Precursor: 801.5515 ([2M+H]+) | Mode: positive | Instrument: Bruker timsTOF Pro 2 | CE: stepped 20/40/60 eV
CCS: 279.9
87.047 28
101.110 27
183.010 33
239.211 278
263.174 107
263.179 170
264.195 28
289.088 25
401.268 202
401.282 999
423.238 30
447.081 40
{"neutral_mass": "400.2726", "formula": "C24H36N2O3", "smiles": "COc1ccc(CCC(=O)N2CCCN(C(=O)CCC3CCCCC3)CC2)cc1"}
